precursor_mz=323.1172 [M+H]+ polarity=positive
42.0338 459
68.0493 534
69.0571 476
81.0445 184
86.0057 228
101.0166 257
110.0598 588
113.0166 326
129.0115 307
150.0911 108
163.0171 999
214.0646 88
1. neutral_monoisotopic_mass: 322.1100
2. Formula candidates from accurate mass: C14H18N4O3S (-0.1 ppm), C12H12F2N8O (-0.9 ppm), C13H22O7S (+4.0 ppm); 28 CHNOPSFCl formulas within 5 ppm
3. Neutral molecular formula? C14H18N4O3S
4. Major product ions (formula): 110.0598 C6H8NO+; 69.0571 C4H7N+; 68.0493 C4H6N+
5. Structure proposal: Cc1ccc(OC2CCN(S(=O)(=O)c3cn(C)cn3)C2)nc1
6. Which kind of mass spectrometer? Orbitrap ID-X
7. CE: NCE 60%
